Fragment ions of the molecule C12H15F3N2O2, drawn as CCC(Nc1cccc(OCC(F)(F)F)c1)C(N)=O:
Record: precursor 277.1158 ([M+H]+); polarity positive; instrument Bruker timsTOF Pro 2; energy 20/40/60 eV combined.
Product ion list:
strong (>30%): 232.095 [C11H13F3NO+]
medium (5-30%): 106.066 [C7H8N+] 120.081 [C8H10N+] 121.088 [C8H11N+] 134.061 [C8H8NO+] 149.084
weak (<5%): 77.039 [C6H5+] 79.055 [C6H7+] 94.065 [C6H8N+] 118.066 [C8H8N+] 204.063 [C9H9F3NO+] 216.063 [C10H9F3NO+] 217.070 [C10H10F3NO+]
CCS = 161.2
